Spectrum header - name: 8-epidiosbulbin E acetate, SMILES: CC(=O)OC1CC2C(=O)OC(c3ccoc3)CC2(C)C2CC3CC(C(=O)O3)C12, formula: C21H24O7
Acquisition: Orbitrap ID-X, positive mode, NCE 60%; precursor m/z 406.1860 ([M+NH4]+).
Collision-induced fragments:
M/Z = 81.0330 91.0539 95.0489 105.0694 117.0694 121.0279 143.0850 145.1008 147.1160 161.0596 169.1008 189.0906 217.0498 219.1162 237.1272 265.1214 275.1275 283.1330 311.1273
Int. = 14 11 8 36 9 30 72 100 9 9 14 13 7 9 42 16 11 21 10
label = [C5H5O+] [C7H7+] [C6H7O+] [C8H9+] [C9H9+] [C7H5O2+] [C11H11+] [C11H13+] [C11H15+] [C10H9O2+] [C13H13+] [C12H13O2+] [C12H9O4+] - [C17H17O+] [C18H17O2+] [C16H19O4+] [C18H19O3+] [C19H19O4+]
